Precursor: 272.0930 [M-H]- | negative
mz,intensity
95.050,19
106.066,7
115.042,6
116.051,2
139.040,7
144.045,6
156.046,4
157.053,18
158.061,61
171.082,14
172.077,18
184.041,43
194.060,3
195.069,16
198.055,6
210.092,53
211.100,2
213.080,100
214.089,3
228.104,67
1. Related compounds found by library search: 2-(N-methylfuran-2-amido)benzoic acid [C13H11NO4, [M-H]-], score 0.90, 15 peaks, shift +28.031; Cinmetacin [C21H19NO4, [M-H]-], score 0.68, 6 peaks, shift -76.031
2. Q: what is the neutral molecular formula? C15H15NO4
3. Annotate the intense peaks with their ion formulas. 228.104 C14H14NO2-; 213.080 C13H11NO2-; 210.092 C14H12NO-; 195.069 C13H9NO-; 184.041 C11H6NO2-; 172.077 C11H10NO-; 106.066 C7H8N-; 95.050 C6H7O-
4. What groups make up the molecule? carboxylic acid; amide; benzene ring; furan
5. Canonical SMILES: CCc1ccc(C(=O)N(C)c2ccccc2C(=O)O)o1
6. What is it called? 2-(N-methyl-5-ethylfuran-2-amido)benzoic acid
7. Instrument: Bruker timsTOF Pro 2
8. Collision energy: 20/40/60 eV combined
9. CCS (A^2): 165.9
